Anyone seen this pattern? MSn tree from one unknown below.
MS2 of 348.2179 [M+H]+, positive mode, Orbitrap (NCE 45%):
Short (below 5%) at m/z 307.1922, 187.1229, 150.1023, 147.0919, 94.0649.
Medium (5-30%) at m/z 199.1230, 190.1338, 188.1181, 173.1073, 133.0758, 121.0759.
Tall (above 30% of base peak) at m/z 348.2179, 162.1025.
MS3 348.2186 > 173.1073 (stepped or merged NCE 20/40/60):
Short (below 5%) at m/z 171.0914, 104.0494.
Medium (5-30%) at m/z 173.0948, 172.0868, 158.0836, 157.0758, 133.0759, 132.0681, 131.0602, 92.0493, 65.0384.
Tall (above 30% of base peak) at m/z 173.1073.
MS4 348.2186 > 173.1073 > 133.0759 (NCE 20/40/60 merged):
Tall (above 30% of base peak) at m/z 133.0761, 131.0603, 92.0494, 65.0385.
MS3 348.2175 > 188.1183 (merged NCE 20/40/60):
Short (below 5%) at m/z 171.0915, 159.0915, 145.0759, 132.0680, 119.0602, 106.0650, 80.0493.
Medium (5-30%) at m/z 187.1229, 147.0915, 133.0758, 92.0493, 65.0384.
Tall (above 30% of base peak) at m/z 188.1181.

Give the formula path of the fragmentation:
C21H26N5+ -(C10H13N3)-> C11H13N2+ -(C3H4)-> C8H9N2+
C21H26N5+ -(C10H12N2)-> C11H14N3+
Q: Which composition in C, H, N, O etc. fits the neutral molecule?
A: C21H25N5
Q: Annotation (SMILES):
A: Cc1nc2c(c(N3CC(n4c(C(C)C)nc5ccccc54)C3)n1)CCC2
